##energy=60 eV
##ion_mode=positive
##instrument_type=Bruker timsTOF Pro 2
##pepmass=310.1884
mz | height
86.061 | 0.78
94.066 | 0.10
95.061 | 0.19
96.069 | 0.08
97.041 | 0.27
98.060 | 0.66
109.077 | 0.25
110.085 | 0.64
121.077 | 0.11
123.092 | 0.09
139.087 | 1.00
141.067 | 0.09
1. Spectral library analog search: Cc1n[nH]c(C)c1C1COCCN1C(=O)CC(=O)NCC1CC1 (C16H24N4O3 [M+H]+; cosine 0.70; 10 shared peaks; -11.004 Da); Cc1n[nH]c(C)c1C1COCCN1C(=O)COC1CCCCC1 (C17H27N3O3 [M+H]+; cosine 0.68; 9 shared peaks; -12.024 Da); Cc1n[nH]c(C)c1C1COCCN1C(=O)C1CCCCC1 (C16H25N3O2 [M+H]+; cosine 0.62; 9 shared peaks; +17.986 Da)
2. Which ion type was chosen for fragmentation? [M+H]+
3. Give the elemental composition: C14H23N5O3
4. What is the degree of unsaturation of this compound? 6
5. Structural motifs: amide; urea; morpholine; pyrazole
6. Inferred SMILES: CNC(=O)NCCC(=O)N1CCOCC1c1c(C)n[nH]c1C
7. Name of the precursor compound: 1-{3-[3-(3,5-dimethyl-1H-pyrazol-4-yl)morpholin-4-yl]-3-oxopropyl}-3-methylurea
